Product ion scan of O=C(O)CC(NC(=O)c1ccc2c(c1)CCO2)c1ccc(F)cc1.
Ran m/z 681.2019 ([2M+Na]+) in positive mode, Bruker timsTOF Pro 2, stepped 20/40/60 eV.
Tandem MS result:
121.0649: 2
150.1026: 7
186.0521: 3
352.0961: 100
CCS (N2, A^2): 262.4
